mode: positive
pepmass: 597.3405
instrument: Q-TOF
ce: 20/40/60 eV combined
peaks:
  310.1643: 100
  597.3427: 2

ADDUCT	[2M+Na]+
FORMULA	C15H21N5O
